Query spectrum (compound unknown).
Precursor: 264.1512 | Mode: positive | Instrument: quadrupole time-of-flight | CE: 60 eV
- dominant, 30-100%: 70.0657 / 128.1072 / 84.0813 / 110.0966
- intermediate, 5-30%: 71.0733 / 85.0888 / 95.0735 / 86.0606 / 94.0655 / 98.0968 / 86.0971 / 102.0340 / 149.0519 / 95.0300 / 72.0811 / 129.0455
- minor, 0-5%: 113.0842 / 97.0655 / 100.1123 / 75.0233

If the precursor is [M+H]+, then M = 264.1512 - 1.0073 = 263.1439 Da.
Elemental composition C14H18FN3O (+2.0 ppm, RDBE 7), picked from 10 formulas within 10 ppm.
Fragment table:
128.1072 C7H14NO+, loss of C7H5FN2
110.0966 C7H12N+, loss of C7H7FN2O
95.0735 C6H9N+, loss of C8H10FN2O
94.0655 C6H8N+, loss of C8H11FN2O
86.0606 C4H8NO+, loss of C10H11FN2
85.0888 C5H11N+, loss of C9H8FN2O
84.0813 C5H10N+, loss of C9H9FN2O
71.0733 C4H9N+, loss of C10H10FN2O
70.0657 C4H8N+, loss of C10H11FN2O
The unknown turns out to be 2-{[(2R,6S)-2,6-dimethylmorpholin-4-yl]methyl}-4-fluoro-1H-1,3-benzodiazole; its formula is C14H18FN3O and its SMILES is C1C(C)OC(C)CN1Cc1nc2c(F)cccc2[nH]1.
